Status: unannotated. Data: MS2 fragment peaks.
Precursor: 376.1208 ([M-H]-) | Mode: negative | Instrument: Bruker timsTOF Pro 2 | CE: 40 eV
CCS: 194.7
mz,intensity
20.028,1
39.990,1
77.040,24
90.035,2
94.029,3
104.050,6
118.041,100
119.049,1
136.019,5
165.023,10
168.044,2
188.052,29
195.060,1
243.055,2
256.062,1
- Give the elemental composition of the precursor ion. C20H15FN5O2-
- Give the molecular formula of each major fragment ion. 188.052 C11H7FNO-, 118.041 C6H4N3-, 104.050 C7H6N-, 77.040 C6H5-
- Peak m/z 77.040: C6H5-
- Chemical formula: C20H16FN5O2
- What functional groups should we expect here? amide; benzene ring; pyridine; aryl fluoride
- Deduced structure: O=C(Cn1nnc2ccccc21)NCc1ccc(Oc2cccnc2)c(F)c1
